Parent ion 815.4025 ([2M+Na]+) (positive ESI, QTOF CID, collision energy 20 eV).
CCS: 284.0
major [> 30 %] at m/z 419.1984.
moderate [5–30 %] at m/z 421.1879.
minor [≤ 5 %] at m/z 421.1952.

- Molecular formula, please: C20H32N2O4S
